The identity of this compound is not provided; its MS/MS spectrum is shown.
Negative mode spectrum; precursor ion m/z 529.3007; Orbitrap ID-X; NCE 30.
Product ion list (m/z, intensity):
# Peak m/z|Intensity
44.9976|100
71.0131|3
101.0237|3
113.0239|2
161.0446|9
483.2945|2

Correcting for [M+HCOO]-, the parent compound comes out at 529.3007 - 44.9982 = 484.3025 Da.
The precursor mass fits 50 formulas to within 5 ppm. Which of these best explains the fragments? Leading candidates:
C23H36N10O2 +0.5 ppm, 100%
C26H44O8 -2.3 ppm, 100%
C27H48O3S2 -4.1 ppm, 100%
Tie-break: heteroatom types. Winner C26H44O8 (-2.3 ppm, RDBE 5); runner-up C23H36N10O2 needs more element kinds.
Main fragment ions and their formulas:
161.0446 C6H9O5-, loss of C21H36O5
44.9976 CHO2-, loss of C26H44O8
Substructure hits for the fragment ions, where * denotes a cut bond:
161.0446 *C1OC(CO)C(O)C(O)C1O
Which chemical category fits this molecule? Lipids and lipid-like molecules > Prenol lipids
Name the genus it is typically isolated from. Sigesbeckia
The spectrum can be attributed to Darutoside, C26H44O8, CC1(C(O)CO)C=C2CCC3C(C)(C)C(OC4OC(CO)C(O)C(O)C4O)CCC3(C)C2CC1.
